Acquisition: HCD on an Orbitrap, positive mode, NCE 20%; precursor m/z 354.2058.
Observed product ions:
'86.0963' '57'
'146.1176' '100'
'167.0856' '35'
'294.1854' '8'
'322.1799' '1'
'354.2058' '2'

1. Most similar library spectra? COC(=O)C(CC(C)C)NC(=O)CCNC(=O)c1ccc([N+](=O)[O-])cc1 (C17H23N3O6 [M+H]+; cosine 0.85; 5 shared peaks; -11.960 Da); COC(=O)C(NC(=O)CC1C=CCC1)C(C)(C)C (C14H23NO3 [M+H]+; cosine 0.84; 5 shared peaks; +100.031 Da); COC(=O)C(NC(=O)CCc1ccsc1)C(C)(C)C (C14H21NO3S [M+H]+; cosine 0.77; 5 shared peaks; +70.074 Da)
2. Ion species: [M+H]+
3. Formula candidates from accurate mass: C22H27NO3 (-1.6 ppm), C17H36ClNS2 (+2.1 ppm), C15H32FN3OS2 (+4.1 ppm); 18 CHNOPSFCl formulas within 5 ppm
4. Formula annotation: C22H27NO3
5. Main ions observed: 294.1854 C20H24NO+; 167.0856 C13H11+; 146.1176 C7H16NO2+; 86.0963 C5H12N+
6. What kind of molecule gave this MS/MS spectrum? Carboxylic acids and derivatives / Amino acids, peptides, and analogues
7. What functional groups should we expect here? ester, amide, methoxy, benzene ring
8. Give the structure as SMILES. COC(=O)C(CC(C)C)NC(=O)CC(c1ccccc1)c1ccccc1
